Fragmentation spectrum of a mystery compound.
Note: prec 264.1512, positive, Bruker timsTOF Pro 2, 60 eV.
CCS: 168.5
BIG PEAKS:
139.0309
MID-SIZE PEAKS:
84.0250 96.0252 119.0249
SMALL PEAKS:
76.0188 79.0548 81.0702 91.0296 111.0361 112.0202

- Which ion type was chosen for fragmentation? [M+H]+
- What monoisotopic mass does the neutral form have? 263.1434
- Which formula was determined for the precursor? C14H19FN3O+
- Which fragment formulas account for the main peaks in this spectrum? 139.0309 C6H4FN2O+, 119.0249 C6H3N2O+, 111.0361 C5H4FN2+, 96.0252 C5H3FN+, 91.0296 C5H3N2+
- Looking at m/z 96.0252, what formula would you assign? C5H3FN+
- Which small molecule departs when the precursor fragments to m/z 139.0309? C8H15N
- Give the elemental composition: C14H18FN3O
- Sum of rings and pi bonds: 7
- Which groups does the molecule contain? urea; pyridine; pyrrolidine; aryl fluoride
- Give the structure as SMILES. C1CCC1C1CCN(C(=O)Nc2cncc(F)c2)C1
